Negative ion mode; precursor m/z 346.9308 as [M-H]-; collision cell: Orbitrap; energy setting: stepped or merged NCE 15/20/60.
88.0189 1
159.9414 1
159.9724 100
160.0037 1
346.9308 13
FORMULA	C13H8Cl4N2O
PRECURSOR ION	C13H7Cl4N2O-
FRAGMENTS	159.9724 C6H4Cl2N-
SMILES	O=C(Nc1cc(Cl)cc(Cl)c1)Nc1cc(Cl)cc(Cl)c1
NAME	1,3-bis(3,5-dichlorophenyl)urea
